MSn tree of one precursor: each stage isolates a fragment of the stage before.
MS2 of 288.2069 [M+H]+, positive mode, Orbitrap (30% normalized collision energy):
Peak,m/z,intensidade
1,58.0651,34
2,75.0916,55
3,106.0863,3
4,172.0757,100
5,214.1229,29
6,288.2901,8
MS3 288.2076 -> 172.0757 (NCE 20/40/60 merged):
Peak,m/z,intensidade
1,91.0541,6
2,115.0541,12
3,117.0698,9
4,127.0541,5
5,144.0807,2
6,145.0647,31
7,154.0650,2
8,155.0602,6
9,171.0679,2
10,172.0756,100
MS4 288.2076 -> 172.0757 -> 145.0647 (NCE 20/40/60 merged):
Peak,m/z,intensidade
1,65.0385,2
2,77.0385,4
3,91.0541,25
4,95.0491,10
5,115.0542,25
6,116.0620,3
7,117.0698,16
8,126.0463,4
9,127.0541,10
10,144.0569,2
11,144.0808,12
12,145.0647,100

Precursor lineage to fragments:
C17H26N3O+ -(C6H16N2)-> C11H10NO+ -(CHN)-> C10H9O+
1. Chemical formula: C17H25N3O
2. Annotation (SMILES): CC(C)Oc1ccc(-c2c[nH]cc2CN(C)CCN)cc1
